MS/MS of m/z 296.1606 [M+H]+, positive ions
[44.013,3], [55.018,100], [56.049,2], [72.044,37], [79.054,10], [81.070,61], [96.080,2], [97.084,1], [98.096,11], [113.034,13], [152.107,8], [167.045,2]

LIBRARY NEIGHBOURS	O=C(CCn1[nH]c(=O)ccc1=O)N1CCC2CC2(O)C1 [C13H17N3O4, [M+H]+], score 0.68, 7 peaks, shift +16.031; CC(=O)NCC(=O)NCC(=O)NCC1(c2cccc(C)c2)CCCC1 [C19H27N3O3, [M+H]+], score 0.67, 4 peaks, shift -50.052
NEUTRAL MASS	295.1532
CANDIDATE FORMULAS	C14H21N3O4 (+0.4 ppm), C9H22ClN7O2 (+3.3 ppm), C8H22N7O3P (+3.9 ppm), C15H17N7 (-4.1 ppm), C17H20F3N (-4.9 ppm); 9 CHNOPSFCl formulas within 5 ppm
FORMULA	C14H21N3O4
PRECURSOR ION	C14H22N3O4+
SMILES	COC1CCCC(NC(=O)CCn2cc[nH]c(=O)c2=O)C1
INSTRUMENT	Orbitrap ID-X
COLLISION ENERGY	60% (normalized)
